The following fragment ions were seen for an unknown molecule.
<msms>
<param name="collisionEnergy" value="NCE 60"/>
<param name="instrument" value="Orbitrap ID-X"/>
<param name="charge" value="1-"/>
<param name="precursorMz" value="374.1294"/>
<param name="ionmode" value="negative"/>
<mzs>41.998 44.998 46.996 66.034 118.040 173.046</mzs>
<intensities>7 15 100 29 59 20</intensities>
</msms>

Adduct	[M+HCOO]-
Neutral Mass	329.1310
Precursor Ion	C17H20N5O3S-
Fragments	118.040 C6H4N3-, 66.034 C4H4N-, 46.996 CH3S-, 41.998 CNO-
Diagnostic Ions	41.998 = cyanate
Formula	C16H19N5OS
Rdbe	10
Groups	amide; thioether; pyridine
Smiles	CSCCC(C(=O)NCc1nnc2ccccn12)n1cccc1
Name	4-(methylsulfanyl)-2-(1H-pyrrol-1-yl)-N-([1,2,4]triazolo[4,3-a]pyridin-3-ylmethyl)butanamide
